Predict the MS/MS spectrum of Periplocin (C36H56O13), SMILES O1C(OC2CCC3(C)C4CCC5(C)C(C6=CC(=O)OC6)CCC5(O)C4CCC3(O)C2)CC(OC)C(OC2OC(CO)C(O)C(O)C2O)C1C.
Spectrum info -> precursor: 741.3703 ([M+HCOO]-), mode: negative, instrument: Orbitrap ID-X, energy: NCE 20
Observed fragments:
S (>30%) at m/z 161.0451 [C6H9O5-],533.3097 [C30H45O8-],695.3630 [C36H55O13-],741.3676.
